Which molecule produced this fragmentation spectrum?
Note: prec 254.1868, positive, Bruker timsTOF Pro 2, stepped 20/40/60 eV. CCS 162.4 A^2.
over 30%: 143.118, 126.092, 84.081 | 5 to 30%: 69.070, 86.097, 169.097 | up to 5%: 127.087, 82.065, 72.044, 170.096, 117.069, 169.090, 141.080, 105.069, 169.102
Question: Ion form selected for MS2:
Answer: [M+H]+
Question: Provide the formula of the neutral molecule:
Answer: C13H23N3O2
Question: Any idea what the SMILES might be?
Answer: CC(=O)N1CCC(NC(=O)NC2CCCC2)CC1
